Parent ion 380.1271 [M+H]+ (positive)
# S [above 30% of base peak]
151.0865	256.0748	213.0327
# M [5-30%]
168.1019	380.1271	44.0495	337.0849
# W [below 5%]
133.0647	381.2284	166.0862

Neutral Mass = 379.1202
Candidate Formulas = C12H19ClF5N5O (0.0 ppm), C20H18ClN5O (-0.4 ppm), C17H21N3O5S (-1.0 ppm), C10H15F6N7O2 (+1.8 ppm), C19H22ClNO5 (+3.1 ppm); 61 CHNOPSFCl formulas within 5 ppm
Formula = C17H21N3O5S
Fragments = 256.0748 C10H14N3O3S+; 213.0327 C8H9N2O3S+; 168.1019 C9H14NO2+; 151.0865 C8H11N2O+; 44.0495 C2H6N+
Smiles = COc1ccccc1OCCNS(=O)(=O)c1cc2n(c1)CCCNC2=O
Instrument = Orbitrap ID-X
Collision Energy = NCE 20
